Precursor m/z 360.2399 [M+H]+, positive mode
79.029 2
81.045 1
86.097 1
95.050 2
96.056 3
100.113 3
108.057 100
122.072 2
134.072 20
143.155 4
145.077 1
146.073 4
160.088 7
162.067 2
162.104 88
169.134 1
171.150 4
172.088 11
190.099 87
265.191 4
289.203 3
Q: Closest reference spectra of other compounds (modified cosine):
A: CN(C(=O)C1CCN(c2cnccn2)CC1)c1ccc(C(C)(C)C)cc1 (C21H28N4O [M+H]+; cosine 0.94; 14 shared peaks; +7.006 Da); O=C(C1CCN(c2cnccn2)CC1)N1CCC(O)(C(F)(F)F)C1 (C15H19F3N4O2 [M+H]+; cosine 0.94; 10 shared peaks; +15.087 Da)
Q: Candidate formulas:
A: C19H29N5O2 (+1.4 ppm), C19H37NOS2 (+2.7 ppm), C17H34N3O3P (-3.2 ppm), C16H33N5O2S (-8.0 ppm), C14H27F2N9 (-8.7 ppm); 20 CHNOPSFCl formulas within 10 ppm
Q: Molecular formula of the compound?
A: C19H29N5O2
Q: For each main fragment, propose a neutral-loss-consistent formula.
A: 190.099 C10H12N3O+, 172.088 C10H10N3+, 162.104 C9H12N3+, 134.072 C7H8N3+, 108.057 C5H6N3+
Q: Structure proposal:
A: CC(C)CN1CCN(C(=O)C2CCN(c3cnccn3)CC2)C(C)C1=O
Q: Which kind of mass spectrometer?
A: Bruker timsTOF Pro 2
Q: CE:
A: 40 eV
Q: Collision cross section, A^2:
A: 192.3
